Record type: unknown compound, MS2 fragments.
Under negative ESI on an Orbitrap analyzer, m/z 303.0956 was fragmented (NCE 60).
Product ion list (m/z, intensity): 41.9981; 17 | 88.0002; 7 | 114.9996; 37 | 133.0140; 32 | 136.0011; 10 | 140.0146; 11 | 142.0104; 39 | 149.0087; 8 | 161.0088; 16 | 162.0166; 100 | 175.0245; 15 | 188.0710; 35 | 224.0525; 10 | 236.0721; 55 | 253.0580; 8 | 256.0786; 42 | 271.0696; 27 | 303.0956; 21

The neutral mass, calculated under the [M-H]- assumption, is 303.0956 + 1.0073 = 304.1029 Da.
Accurate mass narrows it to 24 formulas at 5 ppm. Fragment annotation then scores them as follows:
C11H20N4O2S2 +0.4 ppm, 63%
C7H16F3N6O2P +1.4 ppm, 74%
C13H15F3N2O3 -2.0 ppm, 98%
Selected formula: C13H15F3N2O3 (error -2.0 ppm, RDBE 6).
Candidate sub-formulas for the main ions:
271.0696 C12H10F3N2O2-, loss of methanol (CH4O)
256.0786 C12H12F2NO3-, loss of CH2FN
253.0580 C12H8F3N2O-, loss of CH6O2
224.0525 C11H8F2NO2-, loss of C2H6FNO
188.0710 C11H10NO2-, loss of C2H4F3NO
133.0140 C5H2F3N-, loss of C8H12NO3
41.9981 CNO-, loss of C12H14F3NO2; cyanate
These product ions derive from COC1CCN(C(=O)c2cc(C(F)(F)F)c[nH]c2=O)CC1, molecular formula C13H15F3N2O3.
